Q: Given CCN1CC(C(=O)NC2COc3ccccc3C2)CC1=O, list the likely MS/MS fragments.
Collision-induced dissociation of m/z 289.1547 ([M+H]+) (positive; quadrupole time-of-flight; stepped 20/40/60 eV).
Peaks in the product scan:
peak 77.0385 0.11; peak 79.0541 0.11; peak 84.0444 0.13; peak 103.0544 0.08; peak 105.0701 0.42; peak 107.0492 0.09; peak 112.0757 0.18; peak 133.0652 0.49; peak 150.0917 0.12; peak 204.1019 0.04; peak 232.0976 0.73; peak 289.1551 1.00
CCS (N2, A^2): 163.2
